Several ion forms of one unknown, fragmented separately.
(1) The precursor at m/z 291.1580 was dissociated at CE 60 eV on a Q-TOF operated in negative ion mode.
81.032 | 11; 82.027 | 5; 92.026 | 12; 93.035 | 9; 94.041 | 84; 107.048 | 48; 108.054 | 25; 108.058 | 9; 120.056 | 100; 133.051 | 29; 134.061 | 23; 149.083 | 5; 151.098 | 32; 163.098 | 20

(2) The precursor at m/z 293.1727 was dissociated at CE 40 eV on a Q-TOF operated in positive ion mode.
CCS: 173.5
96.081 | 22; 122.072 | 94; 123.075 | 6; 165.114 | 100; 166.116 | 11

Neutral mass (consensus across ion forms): 292.1653 from 291.1580 as [M-H]-; 292.1654 from 293.1727 as [M+H]+
Based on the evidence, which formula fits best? C13H20N6O2. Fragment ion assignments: from the [M+H]+ precursor, 165.114 C8H13N4+; 122.072 C6H8N3+; 96.081 C6H10N+. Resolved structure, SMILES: O=C1CN(C(=O)CN2CCC(c3nnc[nH]3)CC2)CCN1. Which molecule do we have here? 4-{2-[4-(4H-1,2,4-triazol-3-yl)piperidin-1-yl]acetyl}piperazin-2-one.
